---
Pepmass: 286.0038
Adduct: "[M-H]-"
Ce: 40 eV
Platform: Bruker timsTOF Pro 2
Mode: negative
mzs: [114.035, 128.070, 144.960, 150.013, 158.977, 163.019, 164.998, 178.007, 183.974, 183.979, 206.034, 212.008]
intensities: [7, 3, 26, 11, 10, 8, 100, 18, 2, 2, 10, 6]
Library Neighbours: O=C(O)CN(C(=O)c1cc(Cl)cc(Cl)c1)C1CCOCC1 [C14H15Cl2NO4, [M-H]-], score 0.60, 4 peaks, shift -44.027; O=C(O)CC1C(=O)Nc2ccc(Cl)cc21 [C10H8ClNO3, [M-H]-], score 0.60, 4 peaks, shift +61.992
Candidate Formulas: C12H11Cl2NO3 (-1.8 ppm), C8H3F2N5O5 (+3.0 ppm), C10H9NO7S (+3.8 ppm), C8H6FN5O4S (-4.8 ppm); 49 CHNOPSFCl formulas within 10 ppm
Formula: C12H11Cl2NO3
Rdbe: 7
Groups: carboxylic acid, amide, benzene ring, aryl chloride
Smiles: O=C(O)CN(C(=O)c1cc(Cl)ccc1Cl)C1CC1
